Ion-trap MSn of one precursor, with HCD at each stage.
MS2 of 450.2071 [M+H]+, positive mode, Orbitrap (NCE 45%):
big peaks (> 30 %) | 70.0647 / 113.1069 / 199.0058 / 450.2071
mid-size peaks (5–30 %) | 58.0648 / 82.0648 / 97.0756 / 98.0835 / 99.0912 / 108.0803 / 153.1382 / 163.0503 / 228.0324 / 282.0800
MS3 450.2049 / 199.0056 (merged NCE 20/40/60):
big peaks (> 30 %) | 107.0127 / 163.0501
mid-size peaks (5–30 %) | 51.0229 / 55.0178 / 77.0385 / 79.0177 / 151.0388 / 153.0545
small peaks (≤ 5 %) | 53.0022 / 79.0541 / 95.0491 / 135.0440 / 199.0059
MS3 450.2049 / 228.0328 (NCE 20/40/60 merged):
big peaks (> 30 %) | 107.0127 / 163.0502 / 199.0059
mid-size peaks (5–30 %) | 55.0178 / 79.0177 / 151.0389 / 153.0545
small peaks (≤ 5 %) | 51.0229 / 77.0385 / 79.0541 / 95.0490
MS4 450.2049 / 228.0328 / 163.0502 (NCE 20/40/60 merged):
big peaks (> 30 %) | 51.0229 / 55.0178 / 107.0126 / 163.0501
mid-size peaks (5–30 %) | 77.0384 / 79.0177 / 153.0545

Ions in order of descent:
C22H32N3O5S+, minus C14H25N3O gives C8H7O4S+
C22H32N3O5S+, minus C13H22N2O gives C9H10NO4S+
1. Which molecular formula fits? C22H31N3O5S
2. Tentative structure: CN1CCN(CC#CCOC2CCN(S(=O)(=O)c3ccc4c(c3)OCCO4)CC2)CC1
